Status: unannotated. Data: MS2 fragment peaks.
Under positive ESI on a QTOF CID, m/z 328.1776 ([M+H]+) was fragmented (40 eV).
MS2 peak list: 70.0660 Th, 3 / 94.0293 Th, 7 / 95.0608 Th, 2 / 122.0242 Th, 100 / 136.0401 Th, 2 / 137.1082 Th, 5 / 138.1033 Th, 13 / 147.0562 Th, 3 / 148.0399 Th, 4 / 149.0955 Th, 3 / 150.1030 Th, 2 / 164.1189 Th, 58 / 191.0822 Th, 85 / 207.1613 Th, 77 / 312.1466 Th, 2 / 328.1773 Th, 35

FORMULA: C17H21N5O2
SMILES: CC(C)c1nccc(N2CCN(C(=O)c3ccc(=O)[nH]c3)CC2)n1
